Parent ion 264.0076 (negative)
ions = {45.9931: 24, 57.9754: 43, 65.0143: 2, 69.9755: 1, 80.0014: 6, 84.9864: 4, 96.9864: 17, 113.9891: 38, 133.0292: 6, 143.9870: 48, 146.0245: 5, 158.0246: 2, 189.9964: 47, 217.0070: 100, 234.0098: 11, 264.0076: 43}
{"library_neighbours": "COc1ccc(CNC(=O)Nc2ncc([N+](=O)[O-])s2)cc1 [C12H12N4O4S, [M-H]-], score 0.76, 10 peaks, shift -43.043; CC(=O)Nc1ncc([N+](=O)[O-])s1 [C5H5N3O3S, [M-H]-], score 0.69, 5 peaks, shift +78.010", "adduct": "[M-H]-", "formula": "C10H7N3O4S", "smiles": "O=C(Nc1ncc([N+](=O)[O-])s1)c1ccccc1O", "name": "Tizoxanide", "instrument": "Orbitrap ID-X, MSn scans merged into one pseudo-MS2", "collision_energy": "merged NCE 20/30/40/60"}
